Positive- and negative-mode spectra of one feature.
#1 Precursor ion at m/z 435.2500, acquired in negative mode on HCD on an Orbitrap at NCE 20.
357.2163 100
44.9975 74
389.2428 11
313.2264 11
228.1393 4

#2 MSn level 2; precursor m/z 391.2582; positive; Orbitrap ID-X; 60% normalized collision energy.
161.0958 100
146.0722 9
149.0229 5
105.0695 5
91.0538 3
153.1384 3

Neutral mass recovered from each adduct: 390.2518 from 435.2500 as [M+HCOO]-; 390.2509 from 391.2582 as [M+H]+.
Question: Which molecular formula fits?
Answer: C22H34N2O4
Question: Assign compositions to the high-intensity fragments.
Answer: from the [M+H]+ precursor, 161.0958 C11H13O+, 146.0722 C10H10O+, 91.0538 C7H7+
Question: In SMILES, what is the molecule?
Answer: COC(=O)C(CC(C)C)NC(=O)CCCNC(=O)c1ccc(C(C)(C)C)cc1
